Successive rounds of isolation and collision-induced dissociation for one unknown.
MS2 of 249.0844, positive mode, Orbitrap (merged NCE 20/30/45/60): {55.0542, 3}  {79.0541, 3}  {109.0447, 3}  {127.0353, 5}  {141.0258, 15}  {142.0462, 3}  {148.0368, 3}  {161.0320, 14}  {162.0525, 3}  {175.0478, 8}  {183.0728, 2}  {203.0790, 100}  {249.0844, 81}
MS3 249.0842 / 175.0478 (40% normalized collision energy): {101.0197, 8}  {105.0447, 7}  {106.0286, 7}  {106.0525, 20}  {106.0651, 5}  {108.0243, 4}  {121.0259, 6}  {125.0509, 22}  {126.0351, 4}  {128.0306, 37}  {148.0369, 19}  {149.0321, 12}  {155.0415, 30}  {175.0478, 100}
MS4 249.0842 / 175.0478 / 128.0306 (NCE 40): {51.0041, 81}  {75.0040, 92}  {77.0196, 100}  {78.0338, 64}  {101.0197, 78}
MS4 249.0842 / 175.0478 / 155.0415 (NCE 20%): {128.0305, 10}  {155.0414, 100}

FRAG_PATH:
C10H12F3N2O2+, minus C3H6O2 gives C7H6F3N2+, minus CH2FN gives C6H4F2N+
C10H12F3N2O2+, minus C3H6O2 gives C7H6F3N2+, minus FH gives C7H5F2N2+
By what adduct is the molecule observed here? [M+H]+. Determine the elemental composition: C10H11F3N2O2. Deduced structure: O=C(O)Cn1nc(C(F)(F)F)c2c1CCCC2.
